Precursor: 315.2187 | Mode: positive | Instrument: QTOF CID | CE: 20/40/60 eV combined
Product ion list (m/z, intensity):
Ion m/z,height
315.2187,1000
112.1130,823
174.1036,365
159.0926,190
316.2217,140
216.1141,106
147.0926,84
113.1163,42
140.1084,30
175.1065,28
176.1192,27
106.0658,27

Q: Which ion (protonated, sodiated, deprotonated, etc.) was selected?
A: [M+H]+
Q: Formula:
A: C18H26N4O
Q: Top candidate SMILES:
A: N(Cc1nc2cc(C)ccc2n1C)C(=O)CN1CCC(C)(C)C1
Q: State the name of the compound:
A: N-[(1,5-dimethyl-1H-1,3-benzodiazol-2-yl)methyl]-2-(3,3-dimethylpyrrolidin-1-yl)acetamide
